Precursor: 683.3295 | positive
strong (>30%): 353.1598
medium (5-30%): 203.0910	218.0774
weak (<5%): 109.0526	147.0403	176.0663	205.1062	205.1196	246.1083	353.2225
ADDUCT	[2M+Na]+
NEUTRAL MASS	330.1692
FORMULA	C17H22N4O3
SMILES	Cc1ccccc1OCC(=O)N(C)CC1OCCC1c1ncn[nH]1
NAME	N-methyl-2-(2-methylphenoxy)-N-{[(2S,3S)-3-(1H-1,2,4-triazol-5-yl)oxolan-2-yl]methyl}acetamide
INSTRUMENT	Bruker timsTOF Pro 2
COLLISION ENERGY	60 eV
CCS	245.8
